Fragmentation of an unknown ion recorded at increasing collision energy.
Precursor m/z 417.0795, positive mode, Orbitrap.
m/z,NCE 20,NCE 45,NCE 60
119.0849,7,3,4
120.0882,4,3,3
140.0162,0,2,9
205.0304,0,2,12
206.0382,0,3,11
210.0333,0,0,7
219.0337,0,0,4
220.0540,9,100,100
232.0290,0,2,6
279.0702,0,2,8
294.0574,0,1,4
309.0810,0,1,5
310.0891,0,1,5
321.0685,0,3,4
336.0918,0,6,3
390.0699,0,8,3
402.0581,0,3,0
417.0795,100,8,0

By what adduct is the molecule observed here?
[M+H]+
Which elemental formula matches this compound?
C17H16N6O3S2
Is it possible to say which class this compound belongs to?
Amines
Substance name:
XMU-MP-1
Report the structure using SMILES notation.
CN1C(=O)c2sccc2N(C)c2nc(Nc3ccc(S(N)(=O)=O)cc3)ncc21
